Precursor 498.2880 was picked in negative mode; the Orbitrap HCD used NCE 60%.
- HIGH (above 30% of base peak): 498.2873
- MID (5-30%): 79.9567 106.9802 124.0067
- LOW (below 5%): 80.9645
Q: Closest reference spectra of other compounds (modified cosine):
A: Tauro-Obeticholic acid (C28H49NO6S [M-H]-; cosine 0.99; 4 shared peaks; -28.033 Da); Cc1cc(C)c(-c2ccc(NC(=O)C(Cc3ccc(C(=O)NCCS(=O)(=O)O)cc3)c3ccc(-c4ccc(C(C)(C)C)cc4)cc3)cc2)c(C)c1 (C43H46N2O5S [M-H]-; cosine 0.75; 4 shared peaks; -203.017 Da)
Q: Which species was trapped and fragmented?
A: [M-H]-
Q: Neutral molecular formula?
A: C26H45NO6S
Q: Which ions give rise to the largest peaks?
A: 124.0067 C2H6NO3S-, 106.9802 C2H3O3S-, 80.9645 HO3S-, 79.9567 O3S-
Q: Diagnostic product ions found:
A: 124.0067 = taurine; 79.9567 = SO3 radical anion
Q: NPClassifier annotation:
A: Terpenoids; Steroids; Cholane steroids
Q: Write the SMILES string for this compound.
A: C12CCC(C(C)CCC(=O)NCCS(=O)(=O)O)C1(C)CCC1C2C(O)CC2CC(O)CCC21C
Q: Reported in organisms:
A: Homo sapiens
